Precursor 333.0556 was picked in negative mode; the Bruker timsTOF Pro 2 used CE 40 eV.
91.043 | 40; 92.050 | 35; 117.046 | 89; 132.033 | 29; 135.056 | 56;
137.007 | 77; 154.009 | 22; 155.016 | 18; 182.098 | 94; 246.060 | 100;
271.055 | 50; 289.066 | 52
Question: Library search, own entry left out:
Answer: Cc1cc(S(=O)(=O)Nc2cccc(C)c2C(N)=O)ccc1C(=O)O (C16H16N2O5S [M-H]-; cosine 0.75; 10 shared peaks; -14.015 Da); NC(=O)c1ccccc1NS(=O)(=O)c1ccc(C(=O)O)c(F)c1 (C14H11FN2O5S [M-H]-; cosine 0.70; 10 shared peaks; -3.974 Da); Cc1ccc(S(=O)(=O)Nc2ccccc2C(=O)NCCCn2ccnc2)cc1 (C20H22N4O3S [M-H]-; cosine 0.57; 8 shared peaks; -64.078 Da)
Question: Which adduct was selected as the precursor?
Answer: [M-H]-
Question: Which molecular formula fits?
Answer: C15H14N2O5S
Question: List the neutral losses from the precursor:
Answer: CO2 (carbon dioxide) to 289.066
Question: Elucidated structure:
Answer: Cc1ccc(C(=O)O)cc1S(=O)(=O)Nc1ccccc1C(N)=O
